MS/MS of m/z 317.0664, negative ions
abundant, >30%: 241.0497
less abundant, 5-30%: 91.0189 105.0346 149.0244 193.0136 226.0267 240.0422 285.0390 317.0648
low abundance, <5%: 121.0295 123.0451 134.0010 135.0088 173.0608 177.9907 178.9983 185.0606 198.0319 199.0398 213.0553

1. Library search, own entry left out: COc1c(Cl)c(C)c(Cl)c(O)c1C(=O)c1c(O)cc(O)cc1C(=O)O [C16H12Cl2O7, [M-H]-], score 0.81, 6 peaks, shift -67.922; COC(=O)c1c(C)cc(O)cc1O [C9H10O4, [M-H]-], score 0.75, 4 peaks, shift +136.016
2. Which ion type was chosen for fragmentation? [M-H]-
3. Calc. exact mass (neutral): 318.0740
4. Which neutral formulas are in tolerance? C16H14O7 (-0.9 ppm), C7H11ClF4N8 (+1.7 ppm), C11H15ClN4O5 (+1.8 ppm), C15H9F3N4O (+2.6 ppm); 42 CHNOPSFCl formulas within 5 ppm
5. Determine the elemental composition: C16H14O7
6. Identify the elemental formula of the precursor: C16H13O7-
7. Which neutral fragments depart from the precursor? CH4O (methanol) to 285.0390
8. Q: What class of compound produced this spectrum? Benzene and substituted derivatives / Benzophenones
9. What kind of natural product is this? Polyketides; Aromatic polyketides
10. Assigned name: methyl 2-(2,6-dihydroxy-4-methylbenzoyl)-3,5-dihydroxybenzoate
11. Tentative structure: COC(=O)c1cc(O)cc(O)c1C(=O)c1c(O)cc(C)cc1O
12. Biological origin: Aspergillus wentii
13. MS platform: Orbitrap ID-X
14. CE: merged NCE 15/20/60
